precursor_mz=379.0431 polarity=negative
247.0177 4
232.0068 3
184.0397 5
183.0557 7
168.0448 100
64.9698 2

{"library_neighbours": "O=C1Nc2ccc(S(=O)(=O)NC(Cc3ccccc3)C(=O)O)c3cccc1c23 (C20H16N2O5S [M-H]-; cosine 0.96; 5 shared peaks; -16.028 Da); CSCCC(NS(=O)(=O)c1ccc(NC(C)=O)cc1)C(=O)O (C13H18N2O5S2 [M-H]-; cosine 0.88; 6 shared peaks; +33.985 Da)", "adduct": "[M-H]-", "formula": "C16H16N2O5S2", "fragments": "247.0177 C11H7N2O3S-; 168.0448 C11H6NO-", "smiles": "c1ccc2c(S(=O)(=O)NC(CCSC)C(=O)O)ccc3c2c1C(=O)N3", "instrument": "Orbitrap ID-X", "collision_energy": "60% (normalized)"}
